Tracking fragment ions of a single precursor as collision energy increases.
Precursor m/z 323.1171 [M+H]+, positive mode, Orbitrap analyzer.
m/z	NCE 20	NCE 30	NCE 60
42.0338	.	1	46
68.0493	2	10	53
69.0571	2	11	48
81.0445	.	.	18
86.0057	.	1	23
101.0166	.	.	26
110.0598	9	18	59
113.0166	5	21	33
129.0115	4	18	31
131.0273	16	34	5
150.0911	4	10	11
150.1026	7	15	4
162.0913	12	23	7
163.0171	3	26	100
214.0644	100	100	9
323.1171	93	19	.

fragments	214.0644 C8H12N3O2S+, 162.0913 C10H12NO+, 150.0911 C9H12NO+, 129.0115 C4H5N2OS+, 110.0598 C6H8NO+, 101.0166 C3H5N2S+, 86.0057 C3H4NS+, 81.0445 C4H5N2+
formula	C14H18N4O3S
smiles	Cc1ccc(OC2CCN(S(=O)(=O)c3cn(C)cn3)C2)nc1
